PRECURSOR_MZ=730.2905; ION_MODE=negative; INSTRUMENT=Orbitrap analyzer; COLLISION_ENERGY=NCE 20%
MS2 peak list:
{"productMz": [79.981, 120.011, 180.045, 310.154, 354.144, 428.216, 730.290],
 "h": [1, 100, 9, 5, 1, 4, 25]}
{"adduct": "[M-H]-", "formula": "C35H46FN5O9S", "smiles": "CC(C)(C)OC(=O)NC1CCCCCC=CC2CC2(C(=O)NS(=O)(=O)C2CC2)NC(=O)C2CC(OC(=O)N3Cc4cccc(F)c4C3)CN2C1=O", "name": "Danoprevir"}
